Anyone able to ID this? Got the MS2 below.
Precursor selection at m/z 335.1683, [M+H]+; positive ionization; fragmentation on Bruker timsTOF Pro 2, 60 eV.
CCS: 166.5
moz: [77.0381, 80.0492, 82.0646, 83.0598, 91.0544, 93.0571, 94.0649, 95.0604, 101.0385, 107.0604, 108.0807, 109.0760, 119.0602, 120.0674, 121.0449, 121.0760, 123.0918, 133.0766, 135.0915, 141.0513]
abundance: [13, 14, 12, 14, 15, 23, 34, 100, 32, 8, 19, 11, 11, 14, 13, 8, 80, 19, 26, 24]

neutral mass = 334.1605
fragments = 123.0918 C7H11N2+; 95.0604 C5H7N2+; 94.0649 C6H8N+
formula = C17H20F2N4O
smiles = Cn1cc(C2CCN(C(=O)NCCc3ccc(F)c(F)c3)C2)cn1
